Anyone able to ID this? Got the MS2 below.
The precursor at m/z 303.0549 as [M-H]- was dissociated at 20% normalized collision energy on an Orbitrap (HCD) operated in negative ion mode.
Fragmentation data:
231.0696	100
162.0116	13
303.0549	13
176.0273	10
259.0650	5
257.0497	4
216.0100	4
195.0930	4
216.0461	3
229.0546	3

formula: C15H13ClN2O3
name: 2-[1-(7-chloroquinolin-4-yl)-N-cyclopropylformamido]acetic acid
smiles: O=C(O)CN(C(=O)c1ccnc2cc(Cl)ccc12)C1CC1
